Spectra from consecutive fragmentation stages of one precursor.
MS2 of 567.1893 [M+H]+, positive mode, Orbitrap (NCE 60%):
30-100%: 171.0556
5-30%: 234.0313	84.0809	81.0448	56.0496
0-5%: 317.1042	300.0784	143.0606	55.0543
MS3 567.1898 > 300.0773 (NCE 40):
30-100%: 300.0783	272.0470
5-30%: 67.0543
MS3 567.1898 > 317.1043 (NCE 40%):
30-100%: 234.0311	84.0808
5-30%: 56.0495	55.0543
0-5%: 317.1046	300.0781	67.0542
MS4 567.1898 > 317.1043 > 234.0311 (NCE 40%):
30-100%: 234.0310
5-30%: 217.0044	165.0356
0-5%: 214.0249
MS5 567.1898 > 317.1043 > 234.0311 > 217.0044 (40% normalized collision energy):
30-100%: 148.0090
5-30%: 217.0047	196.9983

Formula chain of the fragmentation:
C27H26F3N8OS+ -(C14H13N5O)-> C13H13F3N3S+
C27H26F3N8OS+ -(C14H10N4O)-> C13H16F3N4S+ -(C5H9N)-> C8H7F3N3S+ -(H3N)-> C8H4F3N2S+
FORMULA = C27H25F3N8OS
SMILES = N#Cc1cc2cc(CN3CCC(Nc4ncnc5sc(CC(F)(F)F)cc45)CC3)c(O)cc2n1Cc1cn[nH]c1
